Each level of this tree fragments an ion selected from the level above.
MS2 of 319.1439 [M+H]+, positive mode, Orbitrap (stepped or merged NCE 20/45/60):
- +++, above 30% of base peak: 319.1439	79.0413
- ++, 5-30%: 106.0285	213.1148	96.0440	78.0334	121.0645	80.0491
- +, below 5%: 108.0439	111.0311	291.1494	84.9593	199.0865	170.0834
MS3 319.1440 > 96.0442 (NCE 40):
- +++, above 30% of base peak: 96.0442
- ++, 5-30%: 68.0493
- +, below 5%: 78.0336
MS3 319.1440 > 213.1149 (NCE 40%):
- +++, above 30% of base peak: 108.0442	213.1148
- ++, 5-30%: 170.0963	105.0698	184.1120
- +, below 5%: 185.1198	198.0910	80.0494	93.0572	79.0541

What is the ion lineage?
C20H19N2O2+ -(C6H4NO)-> C14H15NO+
Empirical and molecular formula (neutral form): C20H18N2O2
Any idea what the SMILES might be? Cc1ccc(Oc2ccc(NC(=O)c3ccncc3)cc2)cc1C
